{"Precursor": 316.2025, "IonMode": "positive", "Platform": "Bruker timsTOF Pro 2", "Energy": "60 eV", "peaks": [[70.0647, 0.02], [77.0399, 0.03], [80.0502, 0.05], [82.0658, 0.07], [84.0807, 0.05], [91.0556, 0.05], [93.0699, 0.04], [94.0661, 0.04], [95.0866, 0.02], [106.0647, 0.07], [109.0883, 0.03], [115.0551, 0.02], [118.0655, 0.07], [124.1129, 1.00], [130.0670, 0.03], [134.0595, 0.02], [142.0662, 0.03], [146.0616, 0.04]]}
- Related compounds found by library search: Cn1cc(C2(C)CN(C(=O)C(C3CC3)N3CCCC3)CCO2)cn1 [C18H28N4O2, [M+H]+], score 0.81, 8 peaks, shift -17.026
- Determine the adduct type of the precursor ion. [M+H]+
- Formula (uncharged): C18H25N3O2
- Which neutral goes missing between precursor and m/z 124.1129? C10H12N2O2
- What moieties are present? amide, tertiary amine, benzene ring, pyrrolidine
- Proposed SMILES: CNC(=O)c1cccc(NC(=O)C(C2CC2)N2CCCC2)c1C
